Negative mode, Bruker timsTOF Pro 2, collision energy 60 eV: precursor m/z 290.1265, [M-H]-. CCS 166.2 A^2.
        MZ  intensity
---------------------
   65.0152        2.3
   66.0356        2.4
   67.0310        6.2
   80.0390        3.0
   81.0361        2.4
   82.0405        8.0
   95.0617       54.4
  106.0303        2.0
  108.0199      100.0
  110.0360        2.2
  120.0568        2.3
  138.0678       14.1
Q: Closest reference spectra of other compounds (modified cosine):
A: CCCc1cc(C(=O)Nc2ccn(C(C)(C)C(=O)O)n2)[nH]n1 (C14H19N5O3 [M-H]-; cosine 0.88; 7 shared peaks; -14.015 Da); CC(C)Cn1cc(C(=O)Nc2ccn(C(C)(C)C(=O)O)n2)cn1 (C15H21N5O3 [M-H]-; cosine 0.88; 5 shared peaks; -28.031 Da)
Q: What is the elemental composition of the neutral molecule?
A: C13H17N5O3
Q: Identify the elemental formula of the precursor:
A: C13H16N5O3-
Q: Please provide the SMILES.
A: c1(NC(=O)c2cnn(CC)c2)ccn(C(C)(C)C(=O)O)n1
Q: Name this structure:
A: 2-[3-(1-ethyl-1H-pyrazole-4-amido)-1H-pyrazol-1-yl]-2-methylpropanoic acid
